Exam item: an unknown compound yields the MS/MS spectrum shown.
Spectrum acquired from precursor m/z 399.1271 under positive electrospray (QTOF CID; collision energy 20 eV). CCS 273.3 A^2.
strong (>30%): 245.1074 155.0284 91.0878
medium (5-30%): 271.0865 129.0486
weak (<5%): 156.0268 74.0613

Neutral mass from [M+H]+: 399.1271 - 1.0073 = 398.1198 Da.
182 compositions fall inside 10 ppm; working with C15H22N6O3S2 (+0.9 ppm; RDBE 8).
Given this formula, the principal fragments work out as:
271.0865 C10H15N4O3S+, loss of C5H8N2S
245.1074 C9H17N4O2S+, loss of C6H6N2OS
155.0284 C6H7N2OS+, loss of C9H16N4O2S
129.0486 C5H9N2S+, loss of C10H14N4O3S
91.0878 C3H11N2O+, loss of C12H12N4O2S2
Annotation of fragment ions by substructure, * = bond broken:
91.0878 *NCC(O)CN*
All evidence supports C15H22N6O3S2 with the connectivity Cc1nc(NC(=O)NCC(O)CNC(=O)Nc2nc(C)c(C)s2)sc1C.
